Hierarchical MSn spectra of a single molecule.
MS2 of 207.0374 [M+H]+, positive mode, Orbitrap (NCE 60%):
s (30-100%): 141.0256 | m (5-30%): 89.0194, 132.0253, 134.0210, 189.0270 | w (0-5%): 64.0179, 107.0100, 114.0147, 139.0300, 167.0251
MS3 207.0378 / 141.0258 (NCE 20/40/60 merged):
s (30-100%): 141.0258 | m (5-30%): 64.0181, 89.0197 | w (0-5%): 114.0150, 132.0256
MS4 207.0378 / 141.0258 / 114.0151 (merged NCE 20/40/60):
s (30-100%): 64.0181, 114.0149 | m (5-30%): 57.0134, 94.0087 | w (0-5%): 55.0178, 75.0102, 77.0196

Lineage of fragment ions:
C7H6F3N2O2+, minus CH3FO2 gives C6H3F2N2+, minus CHN gives C5H2F2N+
Q: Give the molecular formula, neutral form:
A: C7H5F3N2O2
Q: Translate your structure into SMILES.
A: Nc1nccc(C(F)(F)F)c1C(=O)O
Q: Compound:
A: 2-AMINO-4-(TRIFLUOROMETHYL)NICOTINIC ACID
